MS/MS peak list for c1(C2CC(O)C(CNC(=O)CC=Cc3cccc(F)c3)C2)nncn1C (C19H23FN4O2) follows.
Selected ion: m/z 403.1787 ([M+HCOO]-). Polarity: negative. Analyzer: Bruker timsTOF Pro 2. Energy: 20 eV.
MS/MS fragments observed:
dominant (> 30 %): [221.104 [C10H13N4O2-]	357.172 [C19H22FN4O2-]]
intermediate (5–30 %): [135.061 [C9H8F-]]
Ion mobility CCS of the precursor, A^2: 191.9
